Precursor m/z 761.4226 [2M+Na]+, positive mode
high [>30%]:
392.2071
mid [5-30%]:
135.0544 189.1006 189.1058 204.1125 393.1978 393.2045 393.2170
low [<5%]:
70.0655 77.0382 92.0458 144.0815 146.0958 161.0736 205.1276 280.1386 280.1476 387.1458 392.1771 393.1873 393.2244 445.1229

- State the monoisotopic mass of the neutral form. 369.2165
- Chemical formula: C20H27N5O2
- Report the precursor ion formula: C40H54N10NaO4+
- List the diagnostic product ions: 77.0382 = phenyl; 70.0655 = pyrrolinium (proline/pyrrolidine immonium)
- Predicted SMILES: CC(C)c1nc(C2CCCN2C(=O)NC2CCN(c3ccccc3)C2)no1
- MS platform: Bruker timsTOF Pro 2
- CE: 60 eV
- Collision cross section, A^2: 265.6
